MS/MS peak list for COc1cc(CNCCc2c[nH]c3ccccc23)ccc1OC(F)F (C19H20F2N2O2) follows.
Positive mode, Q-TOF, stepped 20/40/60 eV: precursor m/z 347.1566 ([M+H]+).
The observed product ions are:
strong (>30%): 137.060 144.081 187.057
medium (5-30%): 330.131 122.037 132.081 347.156 216.084
